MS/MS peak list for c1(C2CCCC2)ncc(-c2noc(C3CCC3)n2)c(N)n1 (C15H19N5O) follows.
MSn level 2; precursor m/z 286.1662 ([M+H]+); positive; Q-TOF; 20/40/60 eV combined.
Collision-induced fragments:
**Large [over 30%]** 258.136	286.168
**Medium [5 to 30%]** 204.125	205.111
**Small [up to 5%]** 149.071	162.079	189.114
